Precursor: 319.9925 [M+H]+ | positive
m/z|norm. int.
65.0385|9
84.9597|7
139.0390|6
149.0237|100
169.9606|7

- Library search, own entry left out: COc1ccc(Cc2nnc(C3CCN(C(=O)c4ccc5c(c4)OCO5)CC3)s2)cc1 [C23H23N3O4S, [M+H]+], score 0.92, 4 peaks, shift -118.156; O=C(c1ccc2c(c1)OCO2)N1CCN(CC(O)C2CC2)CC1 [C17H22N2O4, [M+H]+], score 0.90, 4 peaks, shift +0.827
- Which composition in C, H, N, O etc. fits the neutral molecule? C14H10BrNO3
- Known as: N-(3-bromophenyl)-1,3-benzodioxole-5-carboxamide
- SMILES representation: O=C(Nc1cccc(Br)c1)c1ccc2c(c1)OCO2
- Which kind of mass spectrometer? Orbitrap ID-X
- Which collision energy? NCE 60%
